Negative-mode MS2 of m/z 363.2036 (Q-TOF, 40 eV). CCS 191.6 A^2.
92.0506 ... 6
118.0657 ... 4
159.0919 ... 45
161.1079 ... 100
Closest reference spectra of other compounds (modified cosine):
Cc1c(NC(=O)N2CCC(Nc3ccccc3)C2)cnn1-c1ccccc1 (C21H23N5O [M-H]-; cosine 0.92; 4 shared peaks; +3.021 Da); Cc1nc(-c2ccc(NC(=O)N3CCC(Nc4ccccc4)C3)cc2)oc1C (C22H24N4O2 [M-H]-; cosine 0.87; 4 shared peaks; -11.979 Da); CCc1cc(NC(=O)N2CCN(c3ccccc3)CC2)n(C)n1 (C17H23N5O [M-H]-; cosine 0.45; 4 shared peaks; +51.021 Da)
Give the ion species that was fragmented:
[M+HCOO]-
Which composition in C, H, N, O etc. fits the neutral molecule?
C17H26N4O2
Q: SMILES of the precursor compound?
CC(C)C(=O)NCCNC(=O)N1CCC(Nc2ccccc2)C1
